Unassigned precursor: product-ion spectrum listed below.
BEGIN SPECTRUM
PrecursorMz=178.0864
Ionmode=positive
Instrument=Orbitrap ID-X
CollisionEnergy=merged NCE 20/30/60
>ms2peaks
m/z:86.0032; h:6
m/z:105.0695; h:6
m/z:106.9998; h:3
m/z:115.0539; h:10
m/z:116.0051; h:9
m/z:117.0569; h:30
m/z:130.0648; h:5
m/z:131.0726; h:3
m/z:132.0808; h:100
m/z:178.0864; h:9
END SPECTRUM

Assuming [M+H]+, subtracting the adduct gives 178.0864 - 1.0073 = 177.0791 Da for the neutral.
Note: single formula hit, C10H11NO2, err +0.8 ppm, RDBE 6 (window 5 ppm).
Consistent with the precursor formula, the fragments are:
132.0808 C9H10N+, loss of formic acid (or H2O + CO) (CH2O2)
130.0648 C9H8N+, loss of CH4O2
117.0569 C8H7N+, loss of C2H5O2
115.0539 C9H7+, loss of CH5NO2
105.0695 C8H9+, loss of C2H3NO2
Identified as O=C(O)C1CCNc2ccccc21 (molecular formula C10H11NO2).
